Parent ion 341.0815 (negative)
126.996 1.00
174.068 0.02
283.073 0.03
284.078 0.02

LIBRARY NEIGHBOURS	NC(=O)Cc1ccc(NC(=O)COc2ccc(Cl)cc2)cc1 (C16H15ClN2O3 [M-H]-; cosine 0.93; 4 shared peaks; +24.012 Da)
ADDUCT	[M-H]-
FORMULA	C17H15ClN4O2
RDBE	12
SMILES	Cn1cnnc1-c1cccc(NC(=O)COc2ccccc2Cl)c1
INSTRUMENT	Bruker timsTOF Pro 2
COLLISION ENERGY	40 eV
CCS	194.2
